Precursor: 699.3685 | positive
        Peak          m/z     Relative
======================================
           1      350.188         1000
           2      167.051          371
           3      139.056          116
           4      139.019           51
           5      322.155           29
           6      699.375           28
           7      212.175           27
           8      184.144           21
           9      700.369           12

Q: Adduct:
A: [2M+H]+
Q: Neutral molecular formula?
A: C18H24FN3O3
Q: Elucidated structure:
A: c1(OCC)c(F)cccc1C(=O)N1CCC2C(C1)NC(=O)N2C(C)C
Q: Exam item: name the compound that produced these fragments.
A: (3aR,7aS)-5-(2-ethoxy-3-fluorobenzoyl)-1-(propan-2-yl)-octahydro-1H-imidazo[4,5-c]pyridin-2-one
Q: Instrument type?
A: Bruker timsTOF Pro 2
Q: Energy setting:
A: stepped 20/40/60 eV
Q: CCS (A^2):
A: 254.6
